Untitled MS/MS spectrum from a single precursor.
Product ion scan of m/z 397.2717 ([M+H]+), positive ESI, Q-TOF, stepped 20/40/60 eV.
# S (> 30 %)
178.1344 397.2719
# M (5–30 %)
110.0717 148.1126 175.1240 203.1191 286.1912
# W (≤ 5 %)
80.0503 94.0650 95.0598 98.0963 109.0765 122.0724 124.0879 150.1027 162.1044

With [M+H]+ as the ion type, we get M = 397.2717 - 1.0073 = 396.2644.
38 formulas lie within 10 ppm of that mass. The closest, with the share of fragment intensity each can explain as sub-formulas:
C19H33FN6O2 -1.2 ppm, 95%
C22H32N6O +1.7 ppm, 99%
C20H37N4O2P -2.5 ppm, 93%
C21H37ClN4O -2.9 ppm, 85%
C19H36N6OS -6.8 ppm, 93%
Fragment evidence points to C22H32N6O; deviation +1.7 ppm, 10 rings plus double bonds.
Fragment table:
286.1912 C17H24N3O+, loss of C5H9N3
203.1191 C12H15N2O+, loss of C10H18N4
178.1344 C10H16N3+, loss of C12H17N3O
175.1240 C11H15N2+, loss of C11H18N4O
124.0879 C6H10N3+, loss of C16H23N3O
110.0717 C5H8N3+, loss of C17H25N3O
Parts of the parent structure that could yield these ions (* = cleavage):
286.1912 *CCCC(C*)NC(=O)c1ccnc(N2CCCC(C)C2)c1
203.1191 *C(=O)c1ccnc(N2CCCC(C)C2)c1
178.1344 *C1CCCN(c2cc(C)nn2C)C1
175.1240 *c1ccnc(N2CCCC(C)C2)c1
Verdict: Cc1cc(N2CCCC(NC(=O)c3ccnc(N4CCCC(C)C4)c3)C2)n(C)n1 (formula C22H32N6O).
